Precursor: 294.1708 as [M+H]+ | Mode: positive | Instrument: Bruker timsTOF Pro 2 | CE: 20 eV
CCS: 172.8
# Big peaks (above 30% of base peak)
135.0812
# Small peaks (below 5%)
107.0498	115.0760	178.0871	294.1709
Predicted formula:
C16H23NO4
Identify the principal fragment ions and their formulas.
135.0812 C9H11O+, 115.0760 C6H11O2+
From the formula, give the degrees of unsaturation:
6
What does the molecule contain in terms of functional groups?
amide, benzene ring
2D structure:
CCOc1cccc(CNC(=O)C2(OCC)CCOC2)c1
